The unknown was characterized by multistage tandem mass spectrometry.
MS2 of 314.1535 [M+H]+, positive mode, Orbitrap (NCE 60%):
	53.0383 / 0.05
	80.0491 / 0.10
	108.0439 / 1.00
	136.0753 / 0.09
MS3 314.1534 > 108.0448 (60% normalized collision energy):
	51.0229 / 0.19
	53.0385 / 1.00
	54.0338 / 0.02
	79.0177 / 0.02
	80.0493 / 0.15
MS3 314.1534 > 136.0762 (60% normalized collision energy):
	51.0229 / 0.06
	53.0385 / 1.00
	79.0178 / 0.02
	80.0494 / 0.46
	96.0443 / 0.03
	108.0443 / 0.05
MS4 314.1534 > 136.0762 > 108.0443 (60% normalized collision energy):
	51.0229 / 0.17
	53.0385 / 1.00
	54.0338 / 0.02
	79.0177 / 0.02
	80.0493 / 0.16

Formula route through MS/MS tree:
C14H24N3O3S+ -(C8H18N2O2S)-> C6H6NO+
C14H24N3O3S+ -(C6H14N2O2S)-> C8H10NO+ -(C2H4)-> C6H6NO+
formula	C14H23N3O3S
smiles	CCOc1ccc(CN2CCN(S(=O)(=O)CC)CC2)cn1
name	1-(ETHANESULFONYL)-4-[(6-ETHOXYPYRIDIN-3-YL)METHYL]PIPERAZINE
